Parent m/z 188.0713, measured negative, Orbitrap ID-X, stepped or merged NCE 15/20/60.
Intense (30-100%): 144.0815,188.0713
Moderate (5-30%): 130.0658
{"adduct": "[M-H]-", "formula": "C11H11NO2", "fragments": "144.0815 C10H10N-, 130.0658 C9H8N-", "neutral_losses": "CO2 (carbon dioxide) to 144.0815", "smiles": "Cc1cccc2c1ccn2CC(=O)O"}
